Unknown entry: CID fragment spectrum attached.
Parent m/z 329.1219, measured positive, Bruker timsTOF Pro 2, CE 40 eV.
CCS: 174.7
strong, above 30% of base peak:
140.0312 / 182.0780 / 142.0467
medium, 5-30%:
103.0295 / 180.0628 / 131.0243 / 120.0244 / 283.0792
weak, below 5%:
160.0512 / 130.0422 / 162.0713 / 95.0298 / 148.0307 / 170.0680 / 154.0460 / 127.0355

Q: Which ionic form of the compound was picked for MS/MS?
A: [M+H]+
Q: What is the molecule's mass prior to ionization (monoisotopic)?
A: 328.1136
Q: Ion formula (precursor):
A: C17H15F2N4O+
Q: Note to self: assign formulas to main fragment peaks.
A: 283.0792 C15H9F2N4+; 182.0780 C10H10F2N+; 180.0628 C10H8F2N+; 142.0467 C7H6F2N+; 140.0312 C7H4F2N+; 131.0243 C7H3N2O+; 120.0244 C7H3FN+; 103.0295 C6H3N2+
Q: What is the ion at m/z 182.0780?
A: C10H10F2N+
Q: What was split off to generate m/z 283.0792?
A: C2H6O
Q: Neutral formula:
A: C17H14F2N4O
Q: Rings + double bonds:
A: 12
Q: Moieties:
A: amide; aniline nitrogen; nitrile; benzene ring; pyridine; pyrrolidine; aryl fluoride
Q: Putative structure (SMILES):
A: N#Cc1ccc(C(=O)NC2CCN(c3c(F)cccc3F)C2)nc1
